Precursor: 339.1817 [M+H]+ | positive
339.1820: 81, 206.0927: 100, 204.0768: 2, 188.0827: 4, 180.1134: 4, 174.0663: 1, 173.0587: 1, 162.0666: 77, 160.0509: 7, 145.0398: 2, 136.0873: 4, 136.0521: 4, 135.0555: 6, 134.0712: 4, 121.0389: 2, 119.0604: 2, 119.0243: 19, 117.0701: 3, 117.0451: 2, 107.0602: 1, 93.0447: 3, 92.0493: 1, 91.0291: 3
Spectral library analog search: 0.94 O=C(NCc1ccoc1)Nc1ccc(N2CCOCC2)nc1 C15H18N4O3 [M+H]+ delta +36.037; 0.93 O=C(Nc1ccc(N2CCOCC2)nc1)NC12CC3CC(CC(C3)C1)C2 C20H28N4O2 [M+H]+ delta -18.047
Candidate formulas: C11H24ClFN8O (-0.4 ppm), C19H22N4O2 (+0.4 ppm), C14H22F4N4O (+4.3 ppm), C18H27ClN2O2 (-5.0 ppm); 37 CHNOPSFCl formulas within 10 ppm
What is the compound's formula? C19H22N4O2
Main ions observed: 206.0927 C10H12N3O2+; 162.0666 C8H8N3O+; 160.0509 C8H6N3O+; 135.0555 C7H7N2O+; 119.0243 C6H3N2O+
What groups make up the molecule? urea, benzene ring, pyridine, morpholine
Which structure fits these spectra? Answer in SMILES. O=C(Nc1ccc(N2CCOCC2)nc1)NC1CCc2ccccc21
MS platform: Bruker timsTOF Pro 2
CE: 20/40/60 eV combined
CCS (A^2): 190.1
